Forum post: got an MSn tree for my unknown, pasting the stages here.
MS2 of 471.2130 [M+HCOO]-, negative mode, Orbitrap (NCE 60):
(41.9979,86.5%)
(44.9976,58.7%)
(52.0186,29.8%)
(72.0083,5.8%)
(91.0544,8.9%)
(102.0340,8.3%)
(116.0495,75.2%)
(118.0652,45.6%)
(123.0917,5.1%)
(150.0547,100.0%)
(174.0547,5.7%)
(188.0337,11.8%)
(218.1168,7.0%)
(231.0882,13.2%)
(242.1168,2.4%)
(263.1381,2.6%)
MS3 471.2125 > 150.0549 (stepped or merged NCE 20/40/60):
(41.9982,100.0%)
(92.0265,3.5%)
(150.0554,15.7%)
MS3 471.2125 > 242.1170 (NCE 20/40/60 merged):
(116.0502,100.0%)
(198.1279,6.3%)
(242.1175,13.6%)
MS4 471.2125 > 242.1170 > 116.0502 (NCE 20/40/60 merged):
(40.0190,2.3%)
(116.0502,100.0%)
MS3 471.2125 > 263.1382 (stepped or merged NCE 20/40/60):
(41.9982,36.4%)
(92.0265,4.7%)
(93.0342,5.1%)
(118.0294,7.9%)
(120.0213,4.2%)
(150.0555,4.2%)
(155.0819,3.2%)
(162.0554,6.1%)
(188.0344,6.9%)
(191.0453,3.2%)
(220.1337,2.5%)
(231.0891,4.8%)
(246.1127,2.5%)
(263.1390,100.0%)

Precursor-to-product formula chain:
C25H31N2O7- -(C17H23NO5)-> C8H8NO2-
C25H31N2O7- -(C10H15NO5)-> C15H16NO2- -(C7H10O2)-> C8H6N-
C25H31N2O7- -(C11H12O4)-> C14H19N2O3-
formula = C24H30N2O5
smiles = COC(=O)C(Cc1ccccc1)NC(=O)C(CC(C)C)NC(=O)c1ccc(OC)cc1
